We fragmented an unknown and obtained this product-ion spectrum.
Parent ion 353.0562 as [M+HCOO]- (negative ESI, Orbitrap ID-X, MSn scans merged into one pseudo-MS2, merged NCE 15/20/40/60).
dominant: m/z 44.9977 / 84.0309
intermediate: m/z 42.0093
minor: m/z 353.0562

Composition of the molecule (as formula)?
C12H10ClFN6O
Structure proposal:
Nc1nnnn1NCc1ccc(-c2ccc(F)c(Cl)c2)o1
